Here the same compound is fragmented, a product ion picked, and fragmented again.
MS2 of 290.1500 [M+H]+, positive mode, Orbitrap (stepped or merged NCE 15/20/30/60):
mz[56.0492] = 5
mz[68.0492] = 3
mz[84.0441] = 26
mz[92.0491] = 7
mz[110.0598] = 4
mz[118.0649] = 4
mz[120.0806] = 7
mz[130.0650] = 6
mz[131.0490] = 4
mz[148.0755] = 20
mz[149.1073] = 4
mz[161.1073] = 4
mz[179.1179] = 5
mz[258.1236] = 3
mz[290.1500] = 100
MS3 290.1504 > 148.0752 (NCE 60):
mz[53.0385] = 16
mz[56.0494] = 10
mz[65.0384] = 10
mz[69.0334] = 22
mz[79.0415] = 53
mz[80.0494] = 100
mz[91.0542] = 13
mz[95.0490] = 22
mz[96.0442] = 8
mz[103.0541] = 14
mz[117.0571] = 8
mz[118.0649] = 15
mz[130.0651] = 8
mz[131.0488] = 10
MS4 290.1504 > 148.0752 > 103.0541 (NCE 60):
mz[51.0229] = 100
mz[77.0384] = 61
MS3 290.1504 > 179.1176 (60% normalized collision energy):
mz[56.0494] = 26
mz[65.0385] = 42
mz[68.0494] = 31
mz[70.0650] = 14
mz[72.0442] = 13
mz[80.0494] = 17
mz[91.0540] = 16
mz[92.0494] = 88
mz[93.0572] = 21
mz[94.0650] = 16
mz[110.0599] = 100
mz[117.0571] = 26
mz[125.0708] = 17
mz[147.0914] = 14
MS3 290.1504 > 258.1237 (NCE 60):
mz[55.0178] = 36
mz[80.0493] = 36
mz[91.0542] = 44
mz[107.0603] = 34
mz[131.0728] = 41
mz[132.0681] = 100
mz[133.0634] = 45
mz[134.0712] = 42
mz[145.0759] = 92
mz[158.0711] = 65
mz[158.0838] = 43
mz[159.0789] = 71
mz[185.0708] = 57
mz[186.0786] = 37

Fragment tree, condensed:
C15H20N3O3+ -(C6H10N2O2)-> C9H10NO+ -(CH3NO)-> C8H7+
C15H20N3O3+ -(C5H5NO2)-> C10H15N2O+
C15H20N3O3+ -(CH4O)-> C14H16N3O2+
{"formula": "C15H19N3O3", "smiles": "CN(C(=O)C1CCC(=O)N1)C1CCOC1c1cccnc1"}
